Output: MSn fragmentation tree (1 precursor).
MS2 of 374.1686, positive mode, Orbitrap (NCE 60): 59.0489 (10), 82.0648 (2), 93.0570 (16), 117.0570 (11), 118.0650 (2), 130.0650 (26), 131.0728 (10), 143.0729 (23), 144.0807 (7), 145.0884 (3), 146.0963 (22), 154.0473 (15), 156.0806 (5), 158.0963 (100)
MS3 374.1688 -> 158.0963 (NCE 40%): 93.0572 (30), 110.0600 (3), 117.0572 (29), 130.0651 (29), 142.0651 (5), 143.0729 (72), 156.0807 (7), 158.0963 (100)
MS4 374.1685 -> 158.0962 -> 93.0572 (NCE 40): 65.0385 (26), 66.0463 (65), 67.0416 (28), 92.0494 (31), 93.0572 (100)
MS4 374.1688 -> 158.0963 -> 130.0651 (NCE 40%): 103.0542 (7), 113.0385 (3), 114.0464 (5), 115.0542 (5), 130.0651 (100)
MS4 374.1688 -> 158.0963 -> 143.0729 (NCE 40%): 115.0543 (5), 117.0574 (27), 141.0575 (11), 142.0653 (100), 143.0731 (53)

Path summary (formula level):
C17H23F3N3O3+ -(C6H11F3N2O3)-> C11H12N+ -(C5H5)-> C6H7N+
C17H23F3N3O3+ -(C6H11F3N2O3)-> C11H12N+ -(C2H4)-> C9H8N+
C17H23F3N3O3+ -(C6H11F3N2O3)-> C11H12N+ -(CH3)-> C10H9N+
Question: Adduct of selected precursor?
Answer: [M+H]+
Question: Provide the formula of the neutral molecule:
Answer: C17H22F3N3O3
Question: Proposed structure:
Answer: C(F)(F)(F)C(=O)NC(C)(C)C(=O)N1CCC(O)(Cc2ccccn2)CC1
